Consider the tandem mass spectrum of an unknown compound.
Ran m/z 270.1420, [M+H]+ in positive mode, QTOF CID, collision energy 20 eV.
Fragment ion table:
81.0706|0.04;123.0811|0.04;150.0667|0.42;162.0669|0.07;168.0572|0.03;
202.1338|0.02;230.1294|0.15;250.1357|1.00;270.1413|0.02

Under [M+H]+, neutral M equals 270.1420 - 1.0073 = 269.1347 Da.
15 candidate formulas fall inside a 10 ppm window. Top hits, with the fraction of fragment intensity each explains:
C15H21ClFN +0.3 ppm, 57%
C8H15N9O2 -0.5 ppm, 30%
C13H17F2N3O +2.8 ppm, 89%
C11H22F2NO2P -3.3 ppm, 2%
C7H20ClN7O2 -7.3 ppm, 4%
m/z 150.0667 unexplained by C15H21ClFN; explained by C13H17F2N3O as C7H8N3O+.
Of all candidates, C13H17F2N3O explains the product ions best (+2.8 ppm, RDBE 6).
The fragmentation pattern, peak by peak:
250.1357 C13H17FN3O+, loss of hydrogen fluoride (FH)
230.1294 C13H16N3O+, loss of F2H2
162.0669 C8H8N3O+, loss of C5H10F2
150.0667 C7H8N3O+, loss of C6H10F2
123.0811 C8H11O+, loss of C5H7F2N3
81.0706 C6H9+, loss of C7H9F2N3O
Portions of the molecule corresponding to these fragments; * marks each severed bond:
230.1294 *C(*)c1n[nH]c(C)c1NC(=O)C1C2CCCCC21
123.0811 *C(=O)C1C2CCCCC21
81.0706 *C1CCCCC1*
Identified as Cc1[nH]nc(C(F)F)c1NC(=O)C1C2CCCCC21 (molecular formula C13H17F2N3O).
A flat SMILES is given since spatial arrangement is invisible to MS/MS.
